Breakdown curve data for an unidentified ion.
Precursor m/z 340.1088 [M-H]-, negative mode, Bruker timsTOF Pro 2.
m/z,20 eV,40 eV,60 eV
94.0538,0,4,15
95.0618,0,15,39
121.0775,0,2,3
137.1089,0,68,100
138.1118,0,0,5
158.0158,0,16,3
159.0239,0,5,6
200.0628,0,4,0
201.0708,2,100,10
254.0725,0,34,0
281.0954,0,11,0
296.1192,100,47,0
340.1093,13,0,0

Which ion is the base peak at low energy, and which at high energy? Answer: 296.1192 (C12H18N5O2S-) and 137.1089 (C8H13N2-), respectively.
- Deduce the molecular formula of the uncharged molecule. C13H19N5O4S
- SMILES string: O=S(=O)(Nc1cnn(C)c1C(=O)O)c1c(C)nn(C(C)C)c1C
